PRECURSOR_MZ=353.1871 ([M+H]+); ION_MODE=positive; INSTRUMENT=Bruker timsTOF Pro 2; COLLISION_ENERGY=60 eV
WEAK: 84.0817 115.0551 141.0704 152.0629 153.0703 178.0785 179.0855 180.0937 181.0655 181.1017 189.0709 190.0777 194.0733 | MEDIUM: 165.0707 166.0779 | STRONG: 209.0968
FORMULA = C21H24N2O3
SMILES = O=C(NCc1ccc(-c2ccc3c(c2)CCO3)cc1)N1CCCC(O)C1
